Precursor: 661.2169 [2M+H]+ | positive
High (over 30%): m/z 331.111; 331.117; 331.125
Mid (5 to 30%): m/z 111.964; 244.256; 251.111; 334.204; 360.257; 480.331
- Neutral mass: 330.1038
- Deduce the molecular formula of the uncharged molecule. C17H18N2O3S
- Give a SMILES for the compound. c1(OCc2csc(C(C)OC)n2)ccnc2cc(OC)ccc12
- Instrument: Bruker timsTOF Pro 2
- CE: 20 eV
- CCS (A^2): 268.6
